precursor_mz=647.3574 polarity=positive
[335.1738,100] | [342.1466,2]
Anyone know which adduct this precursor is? [2M+Na]+. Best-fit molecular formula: C19H24N2O2. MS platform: Bruker timsTOF Pro 2. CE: 40 eV. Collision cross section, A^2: 245.3.
